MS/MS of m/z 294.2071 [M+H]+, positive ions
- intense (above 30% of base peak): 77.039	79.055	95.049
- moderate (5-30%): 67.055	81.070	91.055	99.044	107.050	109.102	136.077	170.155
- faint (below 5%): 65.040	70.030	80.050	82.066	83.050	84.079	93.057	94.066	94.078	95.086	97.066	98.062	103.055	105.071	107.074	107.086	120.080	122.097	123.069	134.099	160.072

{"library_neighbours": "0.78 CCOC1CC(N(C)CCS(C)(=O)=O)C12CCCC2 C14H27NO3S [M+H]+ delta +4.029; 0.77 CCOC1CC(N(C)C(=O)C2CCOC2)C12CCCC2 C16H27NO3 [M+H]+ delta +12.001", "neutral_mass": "293.1991", "formula": "C17H27NO3", "smiles": "O=C(C1CC12CCOC2)N1CCOC2(CCCCCC2)C1", "instrument": "Bruker timsTOF Pro 2", "collision_energy": "60 eV", "ccs": "170.0"}
